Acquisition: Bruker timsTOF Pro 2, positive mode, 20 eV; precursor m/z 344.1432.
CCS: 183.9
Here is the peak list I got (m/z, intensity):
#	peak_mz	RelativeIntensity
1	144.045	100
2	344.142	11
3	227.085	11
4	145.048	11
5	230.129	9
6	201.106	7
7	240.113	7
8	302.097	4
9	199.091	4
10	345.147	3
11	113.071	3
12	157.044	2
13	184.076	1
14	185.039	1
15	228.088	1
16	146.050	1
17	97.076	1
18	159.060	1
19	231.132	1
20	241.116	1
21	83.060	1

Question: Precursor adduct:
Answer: [M+H]+
Question: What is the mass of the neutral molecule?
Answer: 343.1354
Question: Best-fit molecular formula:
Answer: C18H21N3O2S
Question: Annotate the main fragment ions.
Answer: 230.129 C13H16N3O+; 227.085 C10H15N2O2S+; 144.045 C9H6NO+
Question: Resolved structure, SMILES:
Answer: C=CCSCC(=O)N1CCN(C(=O)c2cc3ccccc3[nH]2)CC1
